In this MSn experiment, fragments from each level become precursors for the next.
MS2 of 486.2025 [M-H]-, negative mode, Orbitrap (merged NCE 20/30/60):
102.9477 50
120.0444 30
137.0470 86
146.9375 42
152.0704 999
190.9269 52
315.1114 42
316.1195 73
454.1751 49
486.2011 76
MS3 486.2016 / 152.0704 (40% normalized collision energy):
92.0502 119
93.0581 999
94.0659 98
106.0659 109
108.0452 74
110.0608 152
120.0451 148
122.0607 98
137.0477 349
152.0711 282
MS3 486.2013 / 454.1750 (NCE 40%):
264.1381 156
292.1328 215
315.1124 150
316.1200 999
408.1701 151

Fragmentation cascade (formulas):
C28H28N3O5-, minus CH4O gives C27H24N3O4-
- Provide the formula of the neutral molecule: C28H29N3O5
- Suggested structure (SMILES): n1cccc(CN2C(=O)C(=O)C(=C(O)c3c(C)[nH]c(C(=O)OC)c3C)C2c2ccc(C(C)C)cc2)c1
